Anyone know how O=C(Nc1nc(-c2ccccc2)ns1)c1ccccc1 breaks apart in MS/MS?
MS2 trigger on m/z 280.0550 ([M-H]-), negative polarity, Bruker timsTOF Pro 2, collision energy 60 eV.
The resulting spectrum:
Mass: 77.0397; 102.0344; 145.0408
int: 0.074; 0.077; 1.000
Collision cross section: 164.9
